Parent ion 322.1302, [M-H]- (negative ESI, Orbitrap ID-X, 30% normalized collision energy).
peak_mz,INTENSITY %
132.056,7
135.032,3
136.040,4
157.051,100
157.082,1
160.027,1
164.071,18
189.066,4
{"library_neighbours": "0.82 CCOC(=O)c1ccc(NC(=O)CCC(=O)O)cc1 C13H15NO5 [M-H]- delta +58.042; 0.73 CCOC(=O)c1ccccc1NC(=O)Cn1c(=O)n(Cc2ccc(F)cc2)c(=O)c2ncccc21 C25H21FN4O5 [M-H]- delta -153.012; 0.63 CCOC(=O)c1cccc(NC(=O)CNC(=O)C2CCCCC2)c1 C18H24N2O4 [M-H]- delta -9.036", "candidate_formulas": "C9H21N7O4S (-0.3 ppm), C14H21ClF3N3 (-0.4 ppm), C17H17N5O2 (-2.3 ppm), C9H19ClFN9O (-3.2 ppm), C14H26FNO2S2 (-4.4 ppm); 16 CHNOPSFCl formulas within 5 ppm", "formula": "C17H17N5O2", "groups": "phenol; guanidine; benzene ring; imidazole", "smiles": "CCOc1cc(C2N=C(N)Nc3nc4ccccc4n32)ccc1O"}
